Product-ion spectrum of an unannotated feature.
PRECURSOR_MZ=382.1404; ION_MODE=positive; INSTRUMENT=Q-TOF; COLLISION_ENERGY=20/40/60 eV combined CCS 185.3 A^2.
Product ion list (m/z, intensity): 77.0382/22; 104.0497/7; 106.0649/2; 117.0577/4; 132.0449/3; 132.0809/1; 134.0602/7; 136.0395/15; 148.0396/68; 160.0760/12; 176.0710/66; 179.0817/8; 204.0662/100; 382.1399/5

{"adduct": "[M+H]+", "neutral_mass": "381.1325", "precursor_ion": "C20H20N3O5+", "fragments": "204.0662 C11H10NO3+, 176.0710 C10H10NO2+, 148.0396 C8H6NO2+, 136.0395 C7H6NO2+, 77.0382 C6H5+", "diagnostic_ions": "77.0382 = phenyl", "formula": "C20H19N3O5", "rdbe": "13", "groups": "amide; benzene ring", "smiles": "c1cccc2c1OC(C(N)=O)CN2C(=O)CCCn1c(=O)oc2ccccc21"}
